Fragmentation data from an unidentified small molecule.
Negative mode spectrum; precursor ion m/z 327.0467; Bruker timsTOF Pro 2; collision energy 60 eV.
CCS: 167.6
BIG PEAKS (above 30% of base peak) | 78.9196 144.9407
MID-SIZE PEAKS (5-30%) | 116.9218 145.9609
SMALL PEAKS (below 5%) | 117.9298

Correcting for [M-H]-, the parent compound comes out at 327.0467 + 1.0073 = 328.0540 Da.
Allowing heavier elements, C12H17BrN4O2 fits at +1.5 ppm (RDBE 6).
Fragment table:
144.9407 C3H2BrN2-, loss of C9H14N2O2
78.9196 Br-, loss of C12H16N4O2; bromide
Identified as C(C)n1ncc(Br)c1C(=O)NC1CCC(=O)N(C)C1 (molecular formula C12H17BrN4O2).
